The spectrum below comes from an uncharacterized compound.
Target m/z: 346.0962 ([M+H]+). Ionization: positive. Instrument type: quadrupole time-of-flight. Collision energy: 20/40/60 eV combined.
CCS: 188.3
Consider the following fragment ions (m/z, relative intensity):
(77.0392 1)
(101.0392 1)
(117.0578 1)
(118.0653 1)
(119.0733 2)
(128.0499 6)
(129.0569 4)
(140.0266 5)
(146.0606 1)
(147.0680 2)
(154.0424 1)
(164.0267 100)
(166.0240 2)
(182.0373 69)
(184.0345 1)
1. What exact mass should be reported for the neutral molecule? 345.0880
2. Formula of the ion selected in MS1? C17H17ClN3O3+
3. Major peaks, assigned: 182.0373 C9H9ClNO+, 164.0267 C9H7ClN+, 128.0499 C9H6N+
4. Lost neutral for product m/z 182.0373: C8H8N2O2
5. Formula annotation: C17H16ClN3O3
6. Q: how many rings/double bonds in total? 11
7. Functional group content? amide, lactam, aniline nitrogen, benzene ring, aryl chloride
8. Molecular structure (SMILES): CCNc1ccc(Cl)cc1C(=O)Nc1ccc2c(c1)OCC(=O)N2
